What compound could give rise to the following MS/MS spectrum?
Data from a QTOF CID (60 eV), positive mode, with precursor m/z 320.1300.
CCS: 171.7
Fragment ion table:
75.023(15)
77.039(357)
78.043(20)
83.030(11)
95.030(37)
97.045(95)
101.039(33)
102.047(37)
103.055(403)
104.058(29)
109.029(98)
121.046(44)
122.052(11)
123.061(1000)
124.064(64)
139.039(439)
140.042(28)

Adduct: [M+H]+
Precursor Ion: C17H19FNO4+
Formula: C17H18FNO4
Groups: amide; benzene ring; aryl fluoride
Name: N-[(4-fluoro-2-methylphenyl)methyl]-N-methyl-2-[(2-methyl-4-oxo-4H-pyran-3-yl)oxy]acetamide
Smiles: Cc1cc(F)ccc1CN(C)C(=O)COc1c(C)occc1=O
